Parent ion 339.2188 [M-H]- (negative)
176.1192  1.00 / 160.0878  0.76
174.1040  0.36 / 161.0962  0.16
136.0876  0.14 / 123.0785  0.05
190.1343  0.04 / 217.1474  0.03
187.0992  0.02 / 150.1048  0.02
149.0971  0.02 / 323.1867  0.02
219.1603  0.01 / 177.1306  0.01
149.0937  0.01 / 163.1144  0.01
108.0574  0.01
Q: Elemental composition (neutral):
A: C20H28N4O
Q: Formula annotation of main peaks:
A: 176.1192 C10H14N3-; 174.1040 C10H12N3-; 160.0878 C9H10N3-
Q: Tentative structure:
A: CC(C)c1n[nH]c(C2CN(Cc3ccc(CO)cc3)CC2C2CC2)n1
Q: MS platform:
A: Bruker timsTOF Pro 2
Q: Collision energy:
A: 60 eV
Q: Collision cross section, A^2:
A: 183.2
